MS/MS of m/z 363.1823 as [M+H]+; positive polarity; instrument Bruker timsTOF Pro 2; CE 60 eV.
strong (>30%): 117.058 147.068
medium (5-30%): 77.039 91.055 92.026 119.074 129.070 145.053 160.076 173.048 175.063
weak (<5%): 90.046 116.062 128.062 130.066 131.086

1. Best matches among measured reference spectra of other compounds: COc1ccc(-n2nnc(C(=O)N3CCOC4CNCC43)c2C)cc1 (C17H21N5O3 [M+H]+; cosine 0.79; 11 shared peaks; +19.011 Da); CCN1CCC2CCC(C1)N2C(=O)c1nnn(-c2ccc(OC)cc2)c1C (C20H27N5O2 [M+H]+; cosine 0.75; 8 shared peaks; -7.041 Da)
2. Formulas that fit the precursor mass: C21H22N4O2 (+2.1 ppm), C15H29F3O4S (+3.2 ppm), C17H30O6S (-3.6 ppm), C20H26O6 (+5.8 ppm), C14H19FN10O (+6.3 ppm); 67 CHNOPSFCl formulas within 10 ppm
3. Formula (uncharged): C21H22N4O2
4. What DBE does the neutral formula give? 13
5. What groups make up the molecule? amide, methoxy, benzene ring
6. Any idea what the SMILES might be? n1nc(C(=O)N2Cc3ccccc3CC2C)c(C)n1-c1ccc(OC)cc1
7. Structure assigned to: 2-[1-(4-methoxyphenyl)-5-methyl-1H-1,2,3-triazole-4-carbonyl]-3-methyl-1,2,3,4-tetrahydroisoquinoline
